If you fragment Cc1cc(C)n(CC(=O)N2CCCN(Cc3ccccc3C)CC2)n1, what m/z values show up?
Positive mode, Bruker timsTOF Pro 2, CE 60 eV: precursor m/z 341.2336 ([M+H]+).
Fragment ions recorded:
77.0393:19 79.0547:17 103.0546:15 105.0704:100 109.0763:12
